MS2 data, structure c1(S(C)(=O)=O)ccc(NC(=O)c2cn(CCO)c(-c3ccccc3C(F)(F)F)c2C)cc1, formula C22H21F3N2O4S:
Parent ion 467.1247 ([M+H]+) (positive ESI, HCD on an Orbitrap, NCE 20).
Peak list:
270.1110 (100), 296.0904 (11), 467.1261 (9)
